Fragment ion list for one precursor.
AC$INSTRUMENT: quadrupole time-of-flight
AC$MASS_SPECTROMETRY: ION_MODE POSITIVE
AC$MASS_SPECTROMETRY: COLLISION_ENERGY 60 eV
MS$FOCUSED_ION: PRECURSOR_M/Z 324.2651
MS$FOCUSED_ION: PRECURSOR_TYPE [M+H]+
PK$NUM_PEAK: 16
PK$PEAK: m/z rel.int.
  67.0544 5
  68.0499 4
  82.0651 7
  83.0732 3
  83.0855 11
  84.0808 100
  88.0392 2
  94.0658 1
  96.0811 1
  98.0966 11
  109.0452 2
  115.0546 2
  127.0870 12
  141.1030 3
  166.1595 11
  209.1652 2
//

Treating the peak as [M+H]+ leaves a neutral of 324.2651 - 1.0073 = 323.2578 Da.
Mass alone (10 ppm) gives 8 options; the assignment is C18H33N3O2, error +1.7 ppm, RDBE 4.
Observed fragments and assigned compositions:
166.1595 C11H20N+, loss of C7H14N2O2
127.0870 C6H11N2O+, loss of C12H23NO
98.0966 C6H12N+, loss of C12H22N2O2
84.0808 C5H10N+, loss of C13H24N2O2; tetrahydropyridinium (piperidine type)
83.0855 C6H11+, loss of C12H23N3O2
82.0651 C5H8N+, loss of C13H26N2O2
67.0544 C5H7+, loss of C13H27N3O2
Cleaved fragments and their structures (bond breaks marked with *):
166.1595 *C1CCCN(C2CCCCC2)C1
127.0870 *C(=O)NC1CCCN(*)C1
84.0808 *C1CCCN(*)C1
83.0855 *C1CCCCC1
These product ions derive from C1CCC(N2CCCC(NC(=O)N(C)CC(O)C3CC3)C2)CC1, molecular formula C18H33N3O2.
